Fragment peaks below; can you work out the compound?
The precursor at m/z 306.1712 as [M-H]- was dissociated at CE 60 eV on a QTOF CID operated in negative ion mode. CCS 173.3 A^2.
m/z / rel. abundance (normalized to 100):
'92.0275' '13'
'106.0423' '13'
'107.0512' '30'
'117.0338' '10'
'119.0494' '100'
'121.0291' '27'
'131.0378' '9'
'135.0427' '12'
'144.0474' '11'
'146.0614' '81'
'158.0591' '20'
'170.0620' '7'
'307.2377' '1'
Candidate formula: C17H25NO4. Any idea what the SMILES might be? COc1cccc(C2CN(CCC(C)(C)C(=O)O)CCO2)c1.
